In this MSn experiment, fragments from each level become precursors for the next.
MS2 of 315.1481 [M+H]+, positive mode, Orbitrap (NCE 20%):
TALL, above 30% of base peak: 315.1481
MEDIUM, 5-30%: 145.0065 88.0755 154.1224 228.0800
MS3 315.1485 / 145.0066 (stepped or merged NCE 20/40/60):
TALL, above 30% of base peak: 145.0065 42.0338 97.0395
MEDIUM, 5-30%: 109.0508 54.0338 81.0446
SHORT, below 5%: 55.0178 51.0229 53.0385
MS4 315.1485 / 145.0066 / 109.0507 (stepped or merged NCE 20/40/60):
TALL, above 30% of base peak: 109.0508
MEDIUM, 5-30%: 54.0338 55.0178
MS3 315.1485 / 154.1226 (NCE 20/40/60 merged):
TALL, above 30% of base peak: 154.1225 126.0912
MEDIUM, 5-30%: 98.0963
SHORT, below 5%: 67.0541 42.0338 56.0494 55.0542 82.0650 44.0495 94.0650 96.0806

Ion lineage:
C13H23N4O3S+, minus C9H18N2O gives C4H5N2O2S+
C13H23N4O3S+, minus C4H7N3O2S gives C9H16NO+
FORMULA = C13H22N4O3S
SMILES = c1nn(C)cc1S(=O)(=O)NCC1(N2CCOCC2)CCC1
